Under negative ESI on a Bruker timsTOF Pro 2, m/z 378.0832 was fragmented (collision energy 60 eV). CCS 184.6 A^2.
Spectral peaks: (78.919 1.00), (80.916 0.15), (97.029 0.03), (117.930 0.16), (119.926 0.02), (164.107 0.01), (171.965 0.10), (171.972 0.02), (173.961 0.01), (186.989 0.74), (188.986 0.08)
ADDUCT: [M-H]-
FORMULA: C17H22BrN3O2
SMILES: C(=O)(c1[nH]nc(C(C)C)c1Br)N(Cc1ccco1)C1CCCC1
